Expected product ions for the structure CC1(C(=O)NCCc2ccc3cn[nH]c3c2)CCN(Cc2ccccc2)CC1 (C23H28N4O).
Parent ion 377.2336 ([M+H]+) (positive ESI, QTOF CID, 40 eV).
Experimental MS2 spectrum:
above 30% of base peak: m/z 91.0546
5-30%: m/z 96.0812	98.0968	126.0919	145.0763	188.1439	216.1383	235.1238	252.1499	377.2341
below 5%: m/z 268.1454	270.1605	285.1724
CCS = 189.2
